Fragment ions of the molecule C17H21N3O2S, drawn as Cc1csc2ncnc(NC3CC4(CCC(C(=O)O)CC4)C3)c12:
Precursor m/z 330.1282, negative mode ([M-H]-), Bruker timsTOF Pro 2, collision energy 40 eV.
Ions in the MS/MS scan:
163.033 | 25
164.030 | 7
190.044 | 100
330.130 | 9
